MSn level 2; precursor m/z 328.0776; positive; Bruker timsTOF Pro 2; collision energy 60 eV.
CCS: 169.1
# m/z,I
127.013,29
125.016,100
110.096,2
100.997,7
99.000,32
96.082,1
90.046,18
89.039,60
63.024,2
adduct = [M+H-H2O]+
formula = C15H20ClNO4S
diagnostic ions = 125.016 = chlorobenzyl
groups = carboxylic acid; sulfonamide; benzene ring; piperidine; aryl chloride
smiles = Cc1ccc(Cl)cc1S(=O)(=O)N1CCCC(CCC(=O)O)C1
